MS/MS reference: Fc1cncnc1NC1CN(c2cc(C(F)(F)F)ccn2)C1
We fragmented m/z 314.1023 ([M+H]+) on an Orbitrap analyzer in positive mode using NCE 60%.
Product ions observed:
tall [> 30 %]: 201.063 [C9H8F3N2+]	164.031
medium [5–30 %]: 152.062 [C7H7FN3+]	132.068	181.057 [C9H7F2N2+]	132.055 [C7H6N3+]	175.048 [C7H6F3N2+]	200.055	97.019 [C4H2FN2+]	79.054	131.060 [C8H7N2+]
short [≤ 5 %]: 56.049 [C3H6N+]	114.046 [C4H5FN3+]	126.046 [C5H5FN3+]	146.021 [C6H3F3N+]	186.040	199.048 [C9H6F3N2+]	113.051	140.062 [C6H7FN3+]
